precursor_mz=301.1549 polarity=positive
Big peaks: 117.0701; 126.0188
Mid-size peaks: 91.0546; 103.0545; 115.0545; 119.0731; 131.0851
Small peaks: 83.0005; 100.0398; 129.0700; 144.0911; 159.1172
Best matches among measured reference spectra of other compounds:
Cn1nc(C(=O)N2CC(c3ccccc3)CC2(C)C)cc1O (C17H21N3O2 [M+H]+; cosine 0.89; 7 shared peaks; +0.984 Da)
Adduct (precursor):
[M+H]+
Candidate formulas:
C9H22ClFN6O2 (-0.2 ppm), C17H20N2O3 (+0.8 ppm), C10H26ClN4O2P (-1.9 ppm), C16H25ClO3 (-5.3 ppm); 33 CHNOPSFCl formulas within 10 ppm
Suggest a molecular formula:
C17H20N2O3
Identify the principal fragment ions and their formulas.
126.0188 C5H4NO3+, 117.0701 C9H9+, 91.0546 C7H7+
Rings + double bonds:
9
Output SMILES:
c1ccc(C2CN(C(=O)c3cc(OC)no3)C(C)(C)C2)cc1
Instrument:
Bruker timsTOF Pro 2
Which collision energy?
40 eV
CCS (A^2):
174.0
